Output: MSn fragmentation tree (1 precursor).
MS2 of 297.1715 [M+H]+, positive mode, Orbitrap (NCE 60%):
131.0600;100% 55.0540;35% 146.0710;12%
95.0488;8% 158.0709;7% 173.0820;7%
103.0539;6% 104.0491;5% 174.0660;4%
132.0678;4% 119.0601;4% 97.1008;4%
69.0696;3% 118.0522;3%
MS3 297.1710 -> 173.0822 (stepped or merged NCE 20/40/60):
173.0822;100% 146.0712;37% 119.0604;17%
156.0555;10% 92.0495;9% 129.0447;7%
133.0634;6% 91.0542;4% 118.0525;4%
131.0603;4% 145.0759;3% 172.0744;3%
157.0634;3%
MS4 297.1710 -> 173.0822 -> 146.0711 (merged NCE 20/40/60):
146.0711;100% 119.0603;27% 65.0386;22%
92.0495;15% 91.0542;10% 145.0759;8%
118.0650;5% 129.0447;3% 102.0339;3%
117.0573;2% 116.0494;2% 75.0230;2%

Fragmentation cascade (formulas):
C17H21N4O+ -(C8H12O)-> C9H9N4+ -(CHN)-> C8H8N3+
1. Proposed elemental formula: C17H20N4O
2. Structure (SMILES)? CC1(C)CCCC1c1nc(Cc2ccc3cn[nH]c3c2)no1
